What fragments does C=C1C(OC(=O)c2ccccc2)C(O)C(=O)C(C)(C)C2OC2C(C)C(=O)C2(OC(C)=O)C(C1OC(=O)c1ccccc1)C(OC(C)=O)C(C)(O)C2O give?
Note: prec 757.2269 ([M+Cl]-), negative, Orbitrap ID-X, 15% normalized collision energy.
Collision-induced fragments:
Ion m/z: 59.013 121.029 357.134 417.154
intensity: 4.2 100.0 7.0 7.1
